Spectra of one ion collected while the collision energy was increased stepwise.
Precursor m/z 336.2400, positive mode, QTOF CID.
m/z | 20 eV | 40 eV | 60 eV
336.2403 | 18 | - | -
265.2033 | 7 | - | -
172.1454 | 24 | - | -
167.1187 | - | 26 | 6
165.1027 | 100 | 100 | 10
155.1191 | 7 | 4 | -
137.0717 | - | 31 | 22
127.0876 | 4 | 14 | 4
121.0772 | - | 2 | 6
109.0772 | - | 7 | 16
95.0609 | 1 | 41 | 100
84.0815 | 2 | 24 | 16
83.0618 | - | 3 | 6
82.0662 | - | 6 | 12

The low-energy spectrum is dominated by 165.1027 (C9H13N2O+), the high-energy spectrum by 95.0609 (C5H7N2+).
{"adduct": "[M+H]+", "fragments": "172.1454 C8H18N3O+; 167.1187 C9H15N2O+; 165.1027 C9H13N2O+; 137.0717 C7H9N2O+; 127.0876 C6H11N2O+; 109.0772 C6H9N2+; 95.0609 C5H7N2+; 84.0815 C5H10N+", "formula": "C17H29N5O2", "smiles": "C1CC(NC2CCCOC2c2cnn(C)c2)CCN1C(=O)NCC"}
